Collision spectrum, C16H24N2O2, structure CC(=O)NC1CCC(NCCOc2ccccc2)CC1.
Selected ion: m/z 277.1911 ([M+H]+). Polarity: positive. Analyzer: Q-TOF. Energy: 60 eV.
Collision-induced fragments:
[98.097(41.3), 91.055(4.6), 81.070(100.0), 79.055(83.5), 77.039(31.6)]
Ion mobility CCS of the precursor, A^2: 170.0
